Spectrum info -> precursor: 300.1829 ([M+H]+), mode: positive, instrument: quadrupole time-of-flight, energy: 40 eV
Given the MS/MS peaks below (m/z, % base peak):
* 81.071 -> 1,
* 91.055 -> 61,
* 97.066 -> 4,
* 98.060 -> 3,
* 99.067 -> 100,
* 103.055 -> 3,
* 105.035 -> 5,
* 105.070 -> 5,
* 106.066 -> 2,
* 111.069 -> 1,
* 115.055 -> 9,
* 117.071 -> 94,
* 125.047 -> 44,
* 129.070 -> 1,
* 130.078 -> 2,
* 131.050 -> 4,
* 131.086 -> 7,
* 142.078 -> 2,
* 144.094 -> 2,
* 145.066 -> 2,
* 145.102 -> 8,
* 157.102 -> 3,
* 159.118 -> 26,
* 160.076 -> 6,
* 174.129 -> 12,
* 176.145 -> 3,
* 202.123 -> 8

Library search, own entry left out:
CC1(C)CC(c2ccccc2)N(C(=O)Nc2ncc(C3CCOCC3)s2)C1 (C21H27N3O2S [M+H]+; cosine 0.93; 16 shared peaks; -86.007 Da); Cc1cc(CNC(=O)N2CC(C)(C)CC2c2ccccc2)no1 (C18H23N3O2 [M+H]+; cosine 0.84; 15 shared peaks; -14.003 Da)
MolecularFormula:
C16H21N5O
Precursor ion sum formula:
C16H22N5O+
Resolved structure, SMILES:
Cn1ncnc1NC(=O)N1CC(C)(C)CC1c1ccccc1
